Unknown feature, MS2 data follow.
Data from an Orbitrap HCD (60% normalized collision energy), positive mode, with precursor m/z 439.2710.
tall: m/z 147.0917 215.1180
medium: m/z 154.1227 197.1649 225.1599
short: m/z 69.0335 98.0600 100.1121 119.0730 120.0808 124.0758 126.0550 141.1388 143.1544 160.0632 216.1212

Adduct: [M+H]+
Neutral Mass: 438.2631
Precursor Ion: C25H35N4O3+
Fragments: 225.1599 C12H21N2O2+; 215.1180 C13H15N2O+; 197.1649 C11H21N2O+; 154.1227 C9H16NO+; 147.0917 C9H11N2+; 141.1388 C8H17N2+; 120.0808 C8H10N+; 69.0335 C4H5O+
Formula: C25H34N4O3
Rdbe: 11
Groups: amide, lactam, tertiary amine, benzene ring, piperazine
Smiles: CCCCN1CCN(C(=O)C2CC(=O)N(c3ccc4c(c3)CCN4C(=O)C3CC3)C2)CC1
Name: 4-(4-BUTYLPIPERAZINE-1-CARBONYL)-1-(1-CYCLOPROPANECARBONYL-2,3-DIHYDRO-1H-INDOL-5-YL)PYRROLIDIN-2-ONE
